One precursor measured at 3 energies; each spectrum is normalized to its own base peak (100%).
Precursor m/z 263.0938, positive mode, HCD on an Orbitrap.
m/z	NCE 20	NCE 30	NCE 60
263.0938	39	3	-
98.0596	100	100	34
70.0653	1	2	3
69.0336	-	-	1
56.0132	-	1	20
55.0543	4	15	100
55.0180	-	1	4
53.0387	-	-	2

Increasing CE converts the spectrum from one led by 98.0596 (C5H8NO+) to one led by 55.0543 (C4H7+).
1. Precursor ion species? [M+H]+
2. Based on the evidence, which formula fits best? C12H11FN4O2
3. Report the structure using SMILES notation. O=C(c1nnc(-c2ccc(F)cn2)o1)N1CCCC1
